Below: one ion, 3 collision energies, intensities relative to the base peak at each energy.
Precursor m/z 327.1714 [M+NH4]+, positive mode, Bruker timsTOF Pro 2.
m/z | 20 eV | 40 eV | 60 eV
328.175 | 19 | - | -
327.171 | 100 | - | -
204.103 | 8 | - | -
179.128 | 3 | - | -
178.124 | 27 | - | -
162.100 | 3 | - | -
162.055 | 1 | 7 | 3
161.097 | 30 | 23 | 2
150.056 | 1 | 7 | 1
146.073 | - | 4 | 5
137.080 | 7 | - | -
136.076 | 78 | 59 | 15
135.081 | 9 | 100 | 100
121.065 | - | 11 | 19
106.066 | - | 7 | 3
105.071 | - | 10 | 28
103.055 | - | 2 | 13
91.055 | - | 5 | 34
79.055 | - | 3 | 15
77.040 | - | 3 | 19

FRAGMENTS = 161.097 C11H13O+, 136.076 C8H10NO+, 121.065 C8H9O+, 105.071 C8H9+, 103.055 C8H7+, 91.055 C7H7+, 79.055 C6H7+, 77.040 C6H5+
FORMULA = C19H19NO3
SMILES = Cc1ccccc1C1CC1C(=O)Nc1cccc(CC(=O)O)c1
NAME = rac-2-{3-[(1R,2R)-2-(2-methylphenyl)cyclopropaneamido]phenyl}acetic acid
